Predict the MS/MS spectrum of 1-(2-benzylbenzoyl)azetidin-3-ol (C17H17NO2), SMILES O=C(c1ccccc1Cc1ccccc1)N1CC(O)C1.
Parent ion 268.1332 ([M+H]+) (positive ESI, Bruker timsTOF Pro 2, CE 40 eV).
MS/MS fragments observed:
mass	INTENSITY	Annotation
91.054	53	C7H7+
116.050	5	C8H6N+
117.057	3	C8H7N+
118.041	5	C8H6O+
118.065	8	C8H8N+
119.050	19	C8H7O+
128.050	3	C9H6N+
132.045	3	C8H6NO+
134.060	5	C8H8NO+
146.061	100	C9H8NO+
152.062	9
165.070	9	C13H9+
166.077	5	C13H10+
167.086	10	C13H11+
176.062	6	C14H8+
177.071	56	C14H9+
190.087	5	C11H12NO2+
194.073	26	C14H10O+
195.081	46	C14H11O+
Ion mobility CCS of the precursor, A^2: 159.3
